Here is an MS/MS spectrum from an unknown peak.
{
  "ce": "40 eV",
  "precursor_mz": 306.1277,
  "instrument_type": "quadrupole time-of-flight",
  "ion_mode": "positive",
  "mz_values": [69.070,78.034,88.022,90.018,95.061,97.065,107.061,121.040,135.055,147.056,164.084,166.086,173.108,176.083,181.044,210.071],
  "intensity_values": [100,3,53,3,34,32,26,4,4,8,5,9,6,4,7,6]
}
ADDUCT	[M+H]+
NEUTRAL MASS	305.1198
PRECURSOR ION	C15H20N3O2S+
FRAGMENTS	107.061 C6H7N2+; 97.065 C6H9O+; 95.061 C5H7N2+; 88.022 C3H6NS+; 69.070 C5H9+
FORMULA	C15H19N3O2S
RDBE	8
GROUPS	amide, thioether, pyridine
SMILES	C(=O)(C1CCCC1)N1CSCC1C(=O)Nc1ccccn1
